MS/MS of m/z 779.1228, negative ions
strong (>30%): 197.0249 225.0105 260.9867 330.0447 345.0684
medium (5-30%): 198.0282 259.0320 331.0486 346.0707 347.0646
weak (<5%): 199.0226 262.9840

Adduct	[2M-H]-
Formula	C15H19ClN2O6S
Name	2-{[4-chloro-3-(pyrrolidine-1-sulfonyl)phenyl]carbamoyl}-2-methoxy-2-methylacetic acid
Smiles	c1(NC(=O)C(C)(OC)C(=O)O)ccc(Cl)c(S(=O)(=O)N2CCCC2)c1
Instrument	Bruker timsTOF Pro 2
Collision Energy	40 eV
Ccs	256.5
